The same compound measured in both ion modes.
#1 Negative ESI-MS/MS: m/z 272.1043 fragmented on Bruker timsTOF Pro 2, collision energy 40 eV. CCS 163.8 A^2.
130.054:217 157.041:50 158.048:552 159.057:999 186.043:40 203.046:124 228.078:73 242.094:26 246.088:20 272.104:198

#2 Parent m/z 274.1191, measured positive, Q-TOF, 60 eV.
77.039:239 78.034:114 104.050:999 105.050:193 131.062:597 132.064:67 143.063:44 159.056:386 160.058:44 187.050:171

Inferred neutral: 273.1116 from 272.1043 as [M-H]-; 273.1118 from 274.1191 as [M+H]+
1. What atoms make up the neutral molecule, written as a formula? C14H15N3O3
2. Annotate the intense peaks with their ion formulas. from the [M-H]- precursor, 228.078 C12H10N3O2-, 159.057 C9H7N2O-, 158.048 C9H6N2O-, 157.041 C9H5N2O-, 130.054 C8H6N2-
3. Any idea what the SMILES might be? Cc1ccc2c(O)c(C(=O)N3CCOCC3)cnc2n1
4. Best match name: 7-methyl-3-(morpholine-4-carbonyl)-1,8-naphthyridin-4-ol
